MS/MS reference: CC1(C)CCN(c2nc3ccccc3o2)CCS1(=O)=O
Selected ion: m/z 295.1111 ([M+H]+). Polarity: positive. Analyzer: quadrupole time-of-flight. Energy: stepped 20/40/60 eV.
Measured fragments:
77.040; 0.05 | 92.026; 0.03 | 93.034; 0.03 | 104.017; 0.04 | 119.037; 0.05 | 120.045; 0.03 | 134.048; 0.20 | 146.051; 0.07 | 147.056; 0.90 | 161.074; 0.06 | 162.079; 0.05 | 173.074; 0.03 | 202.111; 0.08 | 227.049; 0.09 | 239.049; 0.11 | 295.112; 1.00
